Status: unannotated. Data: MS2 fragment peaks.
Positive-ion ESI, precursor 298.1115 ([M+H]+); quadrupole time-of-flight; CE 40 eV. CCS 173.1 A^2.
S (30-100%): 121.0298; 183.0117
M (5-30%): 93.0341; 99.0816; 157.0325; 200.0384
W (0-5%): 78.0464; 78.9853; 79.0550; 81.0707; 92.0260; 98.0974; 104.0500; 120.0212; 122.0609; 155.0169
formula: C14H19NO4S
smiles: CC1OCCC1(C)NC(=O)c1ccc(S(C)(=O)=O)cc1
